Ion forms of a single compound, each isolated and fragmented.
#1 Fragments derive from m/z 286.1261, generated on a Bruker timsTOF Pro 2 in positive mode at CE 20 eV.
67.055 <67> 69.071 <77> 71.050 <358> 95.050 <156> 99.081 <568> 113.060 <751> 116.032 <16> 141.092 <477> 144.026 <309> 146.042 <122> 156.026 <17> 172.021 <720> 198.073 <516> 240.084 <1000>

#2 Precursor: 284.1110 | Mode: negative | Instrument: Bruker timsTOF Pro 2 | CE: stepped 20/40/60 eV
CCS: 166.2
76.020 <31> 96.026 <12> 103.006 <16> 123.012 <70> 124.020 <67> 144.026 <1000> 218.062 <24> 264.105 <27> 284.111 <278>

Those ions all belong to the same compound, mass 285.1188 from 286.1261 as [M+H]+; 285.1183 from 284.1110 as [M-H]-.
- Chemical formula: C14H17F2NO3
- Annotate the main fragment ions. from the [M-H]- precursor, 144.026 C6H4F2NO-; 124.020 C6H3FNO-; 123.012 C6H2FNO-
- Structure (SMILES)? CCOC1CC(CC(=O)Nc2c(O)cc(F)cc2F)C1
